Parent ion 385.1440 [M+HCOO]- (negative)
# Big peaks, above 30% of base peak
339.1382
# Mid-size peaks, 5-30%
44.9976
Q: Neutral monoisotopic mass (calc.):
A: 340.1457
Q: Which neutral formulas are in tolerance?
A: C16H24N2O4S (+0.3 ppm), C16H30ClFS2 (-1.0 ppm), C11H22ClF5N4 (+1.4 ppm), C17H20N6S (-3.6 ppm), C17H25FN2S2 (+4.3 ppm); 32 CHNOPSFCl formulas within 5 ppm
Q: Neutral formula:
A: C16H24N2O4S
Q: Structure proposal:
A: c1cc(S(=O)(=O)NCCC)ccc1CCC(=O)N1CCOCC1
Q: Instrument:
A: Orbitrap ID-X
Q: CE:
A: NCE 15
